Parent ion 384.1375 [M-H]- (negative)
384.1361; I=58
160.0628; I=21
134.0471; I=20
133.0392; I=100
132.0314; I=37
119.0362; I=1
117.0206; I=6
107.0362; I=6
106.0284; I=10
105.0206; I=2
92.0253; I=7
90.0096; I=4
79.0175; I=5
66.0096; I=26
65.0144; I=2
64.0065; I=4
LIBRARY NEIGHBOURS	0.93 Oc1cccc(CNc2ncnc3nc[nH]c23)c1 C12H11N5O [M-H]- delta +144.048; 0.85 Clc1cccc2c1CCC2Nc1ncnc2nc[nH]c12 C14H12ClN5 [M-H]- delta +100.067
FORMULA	C21H16FN7
PRECURSOR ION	C21H15FN7-
FRAGMENTS	160.0628 C7H6N5-, 133.0392 C5H3N5-, 132.0314 C5H2N5-
DIAGNOSTIC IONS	134.0471 = deprotonated adenine
SMILES	c1(-c2ccccn2)nc2cc(F)ccc2cc1C(C)Nc1ncnc2nc[nH]c12
INSTRUMENT	Orbitrap ID-X, MSn scans merged into one pseudo-MS2
COLLISION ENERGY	merged NCE 20/40/45/60
